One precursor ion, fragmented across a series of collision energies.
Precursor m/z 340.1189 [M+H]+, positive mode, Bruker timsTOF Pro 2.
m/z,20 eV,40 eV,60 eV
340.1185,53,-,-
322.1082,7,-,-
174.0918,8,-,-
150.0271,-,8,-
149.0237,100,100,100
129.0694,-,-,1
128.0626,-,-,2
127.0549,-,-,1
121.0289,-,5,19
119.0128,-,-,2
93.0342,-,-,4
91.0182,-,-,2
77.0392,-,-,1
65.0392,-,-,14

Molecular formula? C19H17NO5. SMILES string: O=C(O)C1CN(C(=O)c2cccc3c2OCO3)CC1c1ccccc1.
